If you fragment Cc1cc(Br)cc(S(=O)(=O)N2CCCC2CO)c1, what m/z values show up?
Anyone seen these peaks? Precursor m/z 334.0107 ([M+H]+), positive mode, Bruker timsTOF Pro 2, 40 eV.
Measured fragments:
{70.066 = 14% [C4H8N+], 82.066 = 3% [C5H8N+], 83.073 = 3% [C5H9N+], 84.081 = 3% [C5H10N+], 85.065 = 8% [C5H9O+], 89.039 = 10% [C7H5+], 90.047 = 20% [C7H6+], 168.966 = 100% [C7H6Br+], 196.972 = 5%, 232.927 = 2% [C7H6BrO2S+], 234.925 = 6%}
